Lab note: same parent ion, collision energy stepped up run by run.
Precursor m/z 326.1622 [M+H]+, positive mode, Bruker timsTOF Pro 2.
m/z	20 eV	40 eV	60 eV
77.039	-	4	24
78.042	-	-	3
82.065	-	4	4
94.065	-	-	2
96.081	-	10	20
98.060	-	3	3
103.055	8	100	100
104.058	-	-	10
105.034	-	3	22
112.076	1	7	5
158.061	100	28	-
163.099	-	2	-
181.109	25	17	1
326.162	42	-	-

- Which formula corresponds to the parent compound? C17H19N5O2
- Structure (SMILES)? OC1(Cn2ccnn2)CCN(Cc2ncc(-c3ccccc3)o2)C1
- So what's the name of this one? 1-[(5-phenyl-1,3-oxazol-2-yl)methyl]-3-[(1H-1,2,3-triazol-1-yl)methyl]pyrrolidin-3-ol
